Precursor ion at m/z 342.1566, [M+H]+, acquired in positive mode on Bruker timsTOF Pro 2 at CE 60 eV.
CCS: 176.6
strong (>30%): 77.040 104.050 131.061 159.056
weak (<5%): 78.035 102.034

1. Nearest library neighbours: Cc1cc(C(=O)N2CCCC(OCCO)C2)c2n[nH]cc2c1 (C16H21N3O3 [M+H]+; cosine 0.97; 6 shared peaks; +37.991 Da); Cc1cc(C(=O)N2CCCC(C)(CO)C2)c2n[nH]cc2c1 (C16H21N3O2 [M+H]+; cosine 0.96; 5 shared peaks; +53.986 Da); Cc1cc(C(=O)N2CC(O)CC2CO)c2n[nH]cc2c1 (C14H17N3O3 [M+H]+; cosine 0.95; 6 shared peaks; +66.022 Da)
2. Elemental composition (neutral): C17H19N5O3
3. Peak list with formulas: 159.056 C9H7N2O+, 131.061 C8H7N2+, 77.040 C6H5+
4. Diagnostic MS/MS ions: 77.040 = phenyl
5. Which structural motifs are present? amide; benzene ring; morpholine; pyrazole
6. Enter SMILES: Cc1cc(C(=O)N2CC(C)OC(c3nnc(C)o3)C2)c2n[nH]cc2c1
7. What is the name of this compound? 5-methyl-7-[(2R,6R)-2-methyl-6-(5-methyl-1,3,4-oxadiazol-2-yl)morpholine-4-carbonyl]-2H-indazole
